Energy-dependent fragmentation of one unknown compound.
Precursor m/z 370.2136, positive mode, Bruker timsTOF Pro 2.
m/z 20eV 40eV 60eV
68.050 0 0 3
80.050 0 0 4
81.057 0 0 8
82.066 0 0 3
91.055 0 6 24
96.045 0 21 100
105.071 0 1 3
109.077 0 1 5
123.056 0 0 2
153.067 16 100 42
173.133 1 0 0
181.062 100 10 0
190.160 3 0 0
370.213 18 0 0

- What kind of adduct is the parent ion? [M+H]+
- Exercise: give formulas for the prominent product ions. 181.062 C8H9N2O3+, 153.067 C7H9N2O2+, 91.055 C7H7+
- Elemental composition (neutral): C21H27N3O3
- Canonical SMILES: Cc1cn(C)c(=O)n(CC(=O)NCC2(c3ccccc3)CCCCC2)c1=O
